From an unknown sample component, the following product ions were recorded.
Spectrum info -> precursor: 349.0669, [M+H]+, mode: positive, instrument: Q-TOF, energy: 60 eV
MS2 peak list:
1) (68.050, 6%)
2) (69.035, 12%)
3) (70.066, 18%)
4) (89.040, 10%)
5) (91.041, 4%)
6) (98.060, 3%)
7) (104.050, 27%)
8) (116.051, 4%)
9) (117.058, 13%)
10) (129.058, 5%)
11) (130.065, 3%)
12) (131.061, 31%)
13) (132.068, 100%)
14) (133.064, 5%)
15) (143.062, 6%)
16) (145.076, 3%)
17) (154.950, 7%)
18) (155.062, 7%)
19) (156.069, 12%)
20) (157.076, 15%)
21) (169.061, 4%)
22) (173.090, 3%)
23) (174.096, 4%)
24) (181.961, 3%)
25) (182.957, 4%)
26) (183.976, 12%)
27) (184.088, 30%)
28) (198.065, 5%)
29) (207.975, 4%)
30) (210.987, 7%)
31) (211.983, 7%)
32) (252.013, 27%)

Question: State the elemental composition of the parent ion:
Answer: C15H18BrN4O+
Question: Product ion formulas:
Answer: 252.013 C10H11BrN3+, 184.088 C11H10N3+, 157.076 C10H9N2+, 156.069 C10H8N2+, 155.062 C10H7N2+, 154.950 C6H4Br+, 70.066 C4H8N+, 69.035 C4H5O+
Question: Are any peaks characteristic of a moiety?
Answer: 70.066 = pyrrolinium (proline/pyrrolidine immonium)
Question: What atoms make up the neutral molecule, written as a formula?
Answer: C15H17BrN4O
Question: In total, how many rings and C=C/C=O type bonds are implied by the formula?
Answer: 9
Question: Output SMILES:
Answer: Cc1cc(NC(=O)C2CCNC2)n(-c2cccc(Br)c2)n1
